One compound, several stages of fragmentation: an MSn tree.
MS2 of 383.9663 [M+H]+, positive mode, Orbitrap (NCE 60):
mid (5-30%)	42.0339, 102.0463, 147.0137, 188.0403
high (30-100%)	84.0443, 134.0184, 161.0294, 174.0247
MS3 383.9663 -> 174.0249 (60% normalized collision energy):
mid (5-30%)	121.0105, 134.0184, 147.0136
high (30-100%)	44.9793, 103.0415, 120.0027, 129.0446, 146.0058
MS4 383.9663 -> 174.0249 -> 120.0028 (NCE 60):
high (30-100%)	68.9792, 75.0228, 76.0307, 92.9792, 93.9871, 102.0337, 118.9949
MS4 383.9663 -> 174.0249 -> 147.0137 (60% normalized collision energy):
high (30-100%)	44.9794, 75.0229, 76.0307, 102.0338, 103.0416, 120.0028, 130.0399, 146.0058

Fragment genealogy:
C13H11IN3OS+ -(C4H5INO)-> C9H6N2S+ -(C2H2N2)-> C7H4S+
C13H11IN3OS+ -(C4H5INO)-> C9H6N2S+ -(CHN)-> C8H5NS+
formula: C13H10IN3OS
class: Organoheterocyclic compounds > Azoles > Thiazoles
smiles: CC1=NN(c2nc(-c3ccc(I)cc3)cs2)C(=O)C1
name: 2-[4-(4-Iodo-phenyl)-thiazol-2-yl]-5-methyl-2,4-dihydro-pyrazol-3-one
